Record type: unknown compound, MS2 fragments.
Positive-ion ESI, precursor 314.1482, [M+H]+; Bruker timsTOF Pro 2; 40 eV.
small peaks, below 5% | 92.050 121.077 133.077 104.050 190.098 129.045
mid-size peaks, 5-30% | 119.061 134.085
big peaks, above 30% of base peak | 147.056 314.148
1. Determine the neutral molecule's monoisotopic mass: 313.1402
2. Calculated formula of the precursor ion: C15H19F3N3O+
3. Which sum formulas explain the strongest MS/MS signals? 147.056 C8H7N2O+
4. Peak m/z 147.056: C8H7N2O+
5. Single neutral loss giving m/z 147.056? C7H12F3N
6. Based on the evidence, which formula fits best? C15H18F3N3O
7. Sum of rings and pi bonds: 7
8. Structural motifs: amide; aniline nitrogen; pyridine; pyrrolidine; trifluoromethyl
9. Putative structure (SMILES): CC1(C)C(C(F)(F)F)CCN1C(=O)c1ccnc2c1CCN2
10. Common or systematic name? 2,2-dimethyl-1-{1H,2H,3H-pyrrolo[2,3-b]pyridine-4-carbonyl}-3-(trifluoromethyl)pyrrolidine
